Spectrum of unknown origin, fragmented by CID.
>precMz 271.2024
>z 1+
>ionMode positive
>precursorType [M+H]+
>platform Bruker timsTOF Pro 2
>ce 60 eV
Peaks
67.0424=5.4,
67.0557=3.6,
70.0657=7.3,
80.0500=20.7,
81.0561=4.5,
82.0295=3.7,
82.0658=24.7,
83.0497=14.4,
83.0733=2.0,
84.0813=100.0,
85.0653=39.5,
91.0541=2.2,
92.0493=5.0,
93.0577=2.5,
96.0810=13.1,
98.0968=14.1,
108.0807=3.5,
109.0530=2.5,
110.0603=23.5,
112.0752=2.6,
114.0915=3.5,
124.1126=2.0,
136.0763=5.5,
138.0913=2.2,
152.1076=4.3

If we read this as [M+H]+, the neutral should be 271.2024 - 1.0073 = 270.1951 Da.
Within 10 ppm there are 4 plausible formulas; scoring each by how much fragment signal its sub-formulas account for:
C14H26N2O3 +2.9 ppm, 96%
C12H23FN6 -6.3 ppm, 79%
C14H26F4 -7.2 ppm, 0%
C7H23FN8O2 +8.6 ppm, 8%
Checked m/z 82.0295 again - fits C4H4NO+ under C14H26N2O3, nothing fits under C12H23FN6.
Assigned: C14H26N2O3; ppm error +2.9; rings + double bonds 3.
Annotated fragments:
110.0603 C6H8NO+, loss of C8H19NO2
98.0968 C6H12N+, loss of C8H15NO3
96.0810 C6H10N+, loss of C8H17NO3
85.0653 C5H9O+, loss of C9H18N2O2
84.0813 C5H10N+, loss of C9H17NO3; tetrahydropyridinium (piperidine type)
83.0497 C5H7O+, loss of C9H20N2O2
82.0658 C5H8N+, loss of C9H19NO3
80.0500 C5H6N+, loss of C9H21NO3
70.0657 C4H8N+, loss of C10H19NO3
Assign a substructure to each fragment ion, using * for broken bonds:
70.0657 *CCNCC*
Top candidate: 3-ethoxy-1-(4-methoxypiperidine-4-carbonyl)piperidine, C14H26N2O3, SMILES CCOC1CCCN(C(=O)C2(OC)CCNCC2)C1
Without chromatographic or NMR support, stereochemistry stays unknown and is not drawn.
